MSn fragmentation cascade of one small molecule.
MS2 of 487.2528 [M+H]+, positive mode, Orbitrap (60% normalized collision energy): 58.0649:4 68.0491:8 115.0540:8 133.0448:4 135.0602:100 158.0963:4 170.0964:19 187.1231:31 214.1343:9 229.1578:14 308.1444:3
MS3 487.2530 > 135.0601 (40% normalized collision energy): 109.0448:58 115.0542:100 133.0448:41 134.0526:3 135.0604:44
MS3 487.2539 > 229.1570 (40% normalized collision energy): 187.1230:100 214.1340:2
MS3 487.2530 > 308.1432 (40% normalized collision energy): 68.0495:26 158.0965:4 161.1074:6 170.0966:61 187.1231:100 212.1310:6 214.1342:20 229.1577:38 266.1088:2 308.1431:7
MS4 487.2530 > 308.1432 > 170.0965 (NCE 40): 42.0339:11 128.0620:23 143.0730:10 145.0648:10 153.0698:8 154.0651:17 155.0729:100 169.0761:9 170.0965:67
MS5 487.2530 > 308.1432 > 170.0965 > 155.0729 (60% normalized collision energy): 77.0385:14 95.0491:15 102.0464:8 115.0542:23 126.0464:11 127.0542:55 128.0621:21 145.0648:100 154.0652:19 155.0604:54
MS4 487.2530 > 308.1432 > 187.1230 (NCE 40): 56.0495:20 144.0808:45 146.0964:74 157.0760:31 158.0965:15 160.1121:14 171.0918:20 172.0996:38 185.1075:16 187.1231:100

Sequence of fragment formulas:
C26H36FN4O2S+ -(C17H28N4O2S)-> C9H8F+
C26H36FN4O2S+ -(C12H17FNO2S)-> C14H19N3+
Formula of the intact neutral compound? C26H35FN4O2S. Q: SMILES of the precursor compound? CN(C)C1CN(C2CCc3cccc(F)c32)CC1c1ccc(N2CCN(S(C)(=O)=O)CC2)cc1.
